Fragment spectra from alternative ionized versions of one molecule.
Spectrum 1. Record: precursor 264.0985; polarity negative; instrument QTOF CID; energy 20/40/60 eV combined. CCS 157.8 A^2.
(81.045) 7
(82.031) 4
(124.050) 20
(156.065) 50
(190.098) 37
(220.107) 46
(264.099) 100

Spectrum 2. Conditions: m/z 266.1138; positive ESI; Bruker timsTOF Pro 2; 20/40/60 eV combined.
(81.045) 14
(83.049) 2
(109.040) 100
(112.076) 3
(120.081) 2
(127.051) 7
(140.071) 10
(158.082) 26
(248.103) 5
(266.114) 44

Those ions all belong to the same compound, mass 265.1058 from 264.0985 as [M-H]-, 265.1065 from 266.1138 as [M+H]+.
Q: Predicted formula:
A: C12H15N3O4
Q: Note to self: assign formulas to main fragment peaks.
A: from the [M+H]+ precursor, 248.103 C12H14N3O3+, 158.082 C7H12NO3+, 140.071 C7H10NO2+, 109.040 C5H5N2O+, 81.045 C4H5N2+
Q: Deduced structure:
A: Cc1nc(C(=O)N2CC3COCC3(C(=O)O)C2)c[nH]1
